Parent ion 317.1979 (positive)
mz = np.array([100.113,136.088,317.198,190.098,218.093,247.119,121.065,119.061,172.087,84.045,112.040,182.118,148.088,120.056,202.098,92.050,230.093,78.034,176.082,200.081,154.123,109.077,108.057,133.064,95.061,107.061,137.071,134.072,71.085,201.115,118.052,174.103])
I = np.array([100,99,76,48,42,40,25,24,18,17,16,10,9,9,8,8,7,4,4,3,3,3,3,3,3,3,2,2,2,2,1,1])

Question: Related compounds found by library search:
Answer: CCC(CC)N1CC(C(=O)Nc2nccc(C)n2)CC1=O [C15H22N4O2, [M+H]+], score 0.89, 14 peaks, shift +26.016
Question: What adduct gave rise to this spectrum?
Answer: [M+H]+
Question: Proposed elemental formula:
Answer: C17H24N4O2
Question: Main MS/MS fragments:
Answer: 247.119 C12H15N4O2+, 218.093 C11H12N3O2+, 190.098 C10H12N3O+, 136.088 C7H10N3+, 100.113 C6H14N+
Question: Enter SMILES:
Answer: C(CC)(CC)N1CC(C(=O)Nc2nccnc2C2CC2)CC1=O
Question: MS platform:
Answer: Bruker timsTOF Pro 2
Question: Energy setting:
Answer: stepped 20/40/60 eV
Question: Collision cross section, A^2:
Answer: 172.8
